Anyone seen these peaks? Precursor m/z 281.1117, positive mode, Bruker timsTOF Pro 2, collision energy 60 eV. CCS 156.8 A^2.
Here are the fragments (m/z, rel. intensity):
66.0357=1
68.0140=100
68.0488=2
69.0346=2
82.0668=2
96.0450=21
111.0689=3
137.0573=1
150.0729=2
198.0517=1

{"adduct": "[M+H]+", "formula": "C11H15F3N2O3", "smiles": "CCc1noc(C)c1C(=O)NCC(C)(O)C(F)(F)F"}
